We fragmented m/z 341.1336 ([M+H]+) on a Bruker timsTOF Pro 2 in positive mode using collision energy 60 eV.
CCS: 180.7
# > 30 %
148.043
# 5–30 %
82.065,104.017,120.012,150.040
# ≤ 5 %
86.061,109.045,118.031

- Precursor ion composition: C16H22FN2O3S+
- Write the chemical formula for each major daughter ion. 148.043 C5H10NO2S+; 120.012 C3H6NO2S+; 82.065 C5H8N+
- What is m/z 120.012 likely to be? C3H6NO2S+
- Formula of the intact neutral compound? C16H21FN2O3S
- Rings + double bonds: 7
- Any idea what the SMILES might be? O=C(CN1CCS(=O)(=O)CC1)N1CCCC1c1ccc(F)cc1
